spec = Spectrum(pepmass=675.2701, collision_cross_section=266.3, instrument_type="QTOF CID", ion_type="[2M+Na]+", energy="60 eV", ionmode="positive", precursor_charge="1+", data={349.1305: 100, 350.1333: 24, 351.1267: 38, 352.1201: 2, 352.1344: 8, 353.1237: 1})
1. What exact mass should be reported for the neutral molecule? 326.1397
2. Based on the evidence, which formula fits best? C16H23ClN2O3
